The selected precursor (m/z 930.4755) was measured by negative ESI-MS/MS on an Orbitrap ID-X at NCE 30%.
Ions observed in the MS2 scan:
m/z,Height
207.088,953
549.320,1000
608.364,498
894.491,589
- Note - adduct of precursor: [M+Cl]-
- Neutral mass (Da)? 895.5068
- What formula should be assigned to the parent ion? C47H65ClN11O7-
- State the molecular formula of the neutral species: C47H65N11O7
- In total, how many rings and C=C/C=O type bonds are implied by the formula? 21
- Inferred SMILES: C(CCN=C(N)N)C1NC(=O)C(Cc2c[nH]c3ccccc23)NC(=O)C(CC2CCCCC2)NC(=O)C2CCCN2C(=O)C(NC(=O)C(Cc2ccccc2)NC(C)=O)CCCNC1=O
- Compound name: PMX-53
